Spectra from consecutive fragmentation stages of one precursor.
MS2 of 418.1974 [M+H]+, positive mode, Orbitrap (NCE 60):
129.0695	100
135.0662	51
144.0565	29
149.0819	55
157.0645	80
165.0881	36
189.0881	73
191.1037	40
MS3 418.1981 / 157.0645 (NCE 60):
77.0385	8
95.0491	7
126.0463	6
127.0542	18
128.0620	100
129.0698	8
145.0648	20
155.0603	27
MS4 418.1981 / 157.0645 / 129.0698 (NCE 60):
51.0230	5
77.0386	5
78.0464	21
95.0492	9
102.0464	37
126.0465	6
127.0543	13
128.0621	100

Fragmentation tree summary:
C22H24N7O2+, minus C11H15N7O gives C11H9O+, minus CO gives C10H9+
- Formula: C22H23N7O2
- Translate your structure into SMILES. CCn1nnc2c(N3CCN(C(=O)COc4ccc5ccccc5c4)CC3)ncnc21
